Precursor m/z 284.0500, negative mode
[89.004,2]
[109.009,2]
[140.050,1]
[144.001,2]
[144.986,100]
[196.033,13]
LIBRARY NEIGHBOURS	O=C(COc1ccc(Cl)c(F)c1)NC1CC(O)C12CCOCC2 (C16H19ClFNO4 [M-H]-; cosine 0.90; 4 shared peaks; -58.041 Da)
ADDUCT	[M-H]-
FORMULA	C13H13ClFNO3
FRAGMENTS	196.033 C10H8ClFN-, 144.986 C6H3ClFO-
SMILES	O=C(COc1ccc(Cl)c(F)c1)NC1C2COCC21
INSTRUMENT	Bruker timsTOF Pro 2
COLLISION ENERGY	40 eV
CCS	165.2
